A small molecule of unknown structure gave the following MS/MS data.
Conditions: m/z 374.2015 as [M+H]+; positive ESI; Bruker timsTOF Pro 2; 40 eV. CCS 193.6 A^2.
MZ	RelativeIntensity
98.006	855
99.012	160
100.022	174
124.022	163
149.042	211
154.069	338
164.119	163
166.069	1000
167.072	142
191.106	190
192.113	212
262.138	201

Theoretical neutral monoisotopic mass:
373.1936
Best-matching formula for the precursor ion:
C19H28N5OS+
Interpret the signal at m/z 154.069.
C8H12NS+
From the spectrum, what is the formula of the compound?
C19H27N5OS
Molecule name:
(5R,6S)-5-{[(2-cyclopentyl-1,3-thiazol-5-yl)methyl]amino}-6-(1-ethyl-1H-pyrazol-4-yl)piperidin-2-one
SMILES:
CCn1cc(C2NC(=O)CCC2NCc2cnc(C3CCCC3)s2)cn1
